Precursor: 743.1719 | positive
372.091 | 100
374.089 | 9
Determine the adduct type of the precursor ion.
[2M+H]+
What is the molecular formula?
C19H17NO5S
MS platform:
Bruker timsTOF Pro 2
Which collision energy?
20 eV
Collision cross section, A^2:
245.0
